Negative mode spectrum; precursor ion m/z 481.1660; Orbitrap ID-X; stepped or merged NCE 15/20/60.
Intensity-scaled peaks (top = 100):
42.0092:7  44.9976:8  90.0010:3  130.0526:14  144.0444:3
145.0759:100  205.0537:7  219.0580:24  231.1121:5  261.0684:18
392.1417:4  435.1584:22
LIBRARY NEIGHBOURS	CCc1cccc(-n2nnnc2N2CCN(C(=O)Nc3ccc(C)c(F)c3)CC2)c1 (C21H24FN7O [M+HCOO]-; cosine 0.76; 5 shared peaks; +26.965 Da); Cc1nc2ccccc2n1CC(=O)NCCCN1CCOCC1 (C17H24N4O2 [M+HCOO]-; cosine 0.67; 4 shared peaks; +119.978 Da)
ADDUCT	[M+HCOO]-
NEUTRAL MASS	436.1681
FORMULA	C22H24N6O2S
RDBE	14
GROUPS	amide, methoxy, thioether, benzene ring, indole
SMILES	CCc1ccccc1-n1nnnc1SCC(=O)NCCc1c[nH]c2cc(OC)ccc12
NAME	2-[1-(2-ethylphenyl)tetrazol-5-yl]sulfanyl-N-[2-(6-methoxy-1H-indol-3-yl)ethyl]acetamide
